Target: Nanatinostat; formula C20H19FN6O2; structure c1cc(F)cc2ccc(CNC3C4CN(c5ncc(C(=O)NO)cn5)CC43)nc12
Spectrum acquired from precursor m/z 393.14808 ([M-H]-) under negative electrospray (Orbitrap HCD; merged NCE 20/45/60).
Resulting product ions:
393.14617 100 C20H18FN6O2-
205.07251 2 C9H9N4O2-
121.05148 3 C5H5N4-
57.99297 43 CNO2-
41.99814 3 CNO-
